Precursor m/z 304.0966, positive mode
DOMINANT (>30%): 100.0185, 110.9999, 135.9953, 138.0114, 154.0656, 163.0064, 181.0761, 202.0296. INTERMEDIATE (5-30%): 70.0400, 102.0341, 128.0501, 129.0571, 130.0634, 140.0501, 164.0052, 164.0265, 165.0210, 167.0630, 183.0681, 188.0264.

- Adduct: [M+H]+
- Formula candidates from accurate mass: C9H11F2N7O3 (+0.6 ppm), C14H14ClN5O (+2.1 ppm), C10H18N5O2PS (-8.4 ppm), C11H14FN3O6 (+8.8 ppm), C11H18ClN5OS (-9.0 ppm); 55 CHNOPSFCl formulas within 10 ppm
- Suggest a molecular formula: C14H14ClN5O
- Which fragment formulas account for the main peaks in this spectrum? 181.0761 C12H9N2+, 163.0064 C8H4ClN2+, 135.9953 C7H3ClN+
- IHD? 10
- What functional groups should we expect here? alcohol, aniline nitrogen, nitrile, benzene ring, pyrrolidine, aryl chloride
- What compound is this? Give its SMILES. N#Cc1cc(Cl)ccc1N1CCC(O)(Cn2ccnn2)C1
- Instrument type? Bruker timsTOF Pro 2
- Energy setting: 60 eV
- Collision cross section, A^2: 167.3
